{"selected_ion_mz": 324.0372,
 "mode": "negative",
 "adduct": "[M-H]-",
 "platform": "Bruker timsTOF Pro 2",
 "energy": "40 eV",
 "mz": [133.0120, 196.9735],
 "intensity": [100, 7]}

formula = C14H15NO4S2
fragments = 196.9735 C8H5O2S2-; 133.0120 C8H5S-
smiles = O=C(O)C1CCCCN1S(=O)(=O)c1csc2ccccc12
